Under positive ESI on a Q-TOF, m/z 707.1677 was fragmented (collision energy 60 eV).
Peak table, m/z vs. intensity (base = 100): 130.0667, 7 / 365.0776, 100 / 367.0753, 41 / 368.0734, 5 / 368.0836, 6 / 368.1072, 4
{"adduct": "[2M+Na]+", "formula": "C17H15ClN4O2", "smiles": "n1(-c2ccccc2)cc(CNC(=O)Cc2ccc(O)cc2Cl)nn1", "name": "2-(2-chloro-4-hydroxyphenyl)-N-[(1-phenyl-1H-1,2,3-triazol-4-yl)methyl]acetamide"}
